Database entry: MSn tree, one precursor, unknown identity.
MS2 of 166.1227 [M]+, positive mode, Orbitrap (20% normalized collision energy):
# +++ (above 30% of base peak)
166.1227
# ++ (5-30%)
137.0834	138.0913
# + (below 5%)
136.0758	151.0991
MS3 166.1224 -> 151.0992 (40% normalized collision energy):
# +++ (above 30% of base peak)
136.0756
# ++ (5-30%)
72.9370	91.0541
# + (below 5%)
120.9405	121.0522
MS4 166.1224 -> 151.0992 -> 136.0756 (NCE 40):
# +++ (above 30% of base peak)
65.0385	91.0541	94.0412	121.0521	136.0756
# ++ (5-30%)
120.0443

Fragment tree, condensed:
C10H16NO+ -(CH3)-> C9H13NO+ -(CH3)-> C8H10NO+
- From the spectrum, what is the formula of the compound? C10H16NO+
- Chemotaxonomic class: Benzene and substituted derivatives / Aniline and substituted anilines
- Compound: edrophonium
- Proposed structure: CC[N+](C)(C)c1cccc(O)c1
